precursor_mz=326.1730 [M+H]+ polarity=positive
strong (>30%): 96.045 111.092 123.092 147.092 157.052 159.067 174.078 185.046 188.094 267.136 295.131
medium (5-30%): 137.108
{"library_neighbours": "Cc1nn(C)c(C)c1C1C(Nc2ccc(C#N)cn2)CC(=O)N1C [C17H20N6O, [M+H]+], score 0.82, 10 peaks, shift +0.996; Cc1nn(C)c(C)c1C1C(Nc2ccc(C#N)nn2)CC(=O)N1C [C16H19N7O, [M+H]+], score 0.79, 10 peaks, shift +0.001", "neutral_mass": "325.1651", "formula": "C16H19N7O", "fragments": "267.136 C14H15N6+, 185.046 C9H5N4O+, 174.078 C8H8N5+, 157.052 C8H5N4+, 147.092 C9H11N2+, 123.092 C7H11N2+, 111.092 C6H11N2+, 96.045 C5H6NO+", "groups": "lactam; nitrile; pyrazole", "smiles": "Cc1nn(C)c(C)c1C1C(Nc2cnc(C#N)cn2)CC(=O)N1C", "instrument": "Bruker timsTOF Pro 2", "collision_energy": "40 eV", "ccs": "181.9"}
